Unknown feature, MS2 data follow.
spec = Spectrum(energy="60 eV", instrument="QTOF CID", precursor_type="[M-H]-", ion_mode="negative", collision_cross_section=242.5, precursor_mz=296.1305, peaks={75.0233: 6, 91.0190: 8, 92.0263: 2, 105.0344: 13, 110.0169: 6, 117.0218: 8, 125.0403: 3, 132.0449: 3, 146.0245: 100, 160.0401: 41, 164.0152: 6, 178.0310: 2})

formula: C15H20FNO4
smiles: COc1ccc(C(=O)N(CC(=O)O)CC(C)(C)C)c(F)c1
